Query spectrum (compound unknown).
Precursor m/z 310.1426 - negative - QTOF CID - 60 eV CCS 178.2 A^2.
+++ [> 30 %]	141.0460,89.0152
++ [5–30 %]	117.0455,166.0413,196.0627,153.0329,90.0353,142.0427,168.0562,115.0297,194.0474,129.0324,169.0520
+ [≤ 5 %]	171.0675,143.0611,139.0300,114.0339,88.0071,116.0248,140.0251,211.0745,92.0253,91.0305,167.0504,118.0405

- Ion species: [M-H]-
- Exact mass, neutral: 311.1495
- PRECURSOR_FORMULA: C15H16N7O-
- Can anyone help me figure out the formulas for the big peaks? 196.0627 C10H6N5-, 194.0474 C10H4N5-
- What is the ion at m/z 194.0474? C10H4N5-
- The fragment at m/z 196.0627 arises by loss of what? C5H10N2O
- What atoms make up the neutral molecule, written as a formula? C15H17N7O
- How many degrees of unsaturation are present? 11
- Key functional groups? amide; pyridine
- Putative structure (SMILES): CC(C)NC(=O)CNc1ccc2nnc(-c3ccccn3)n2n1
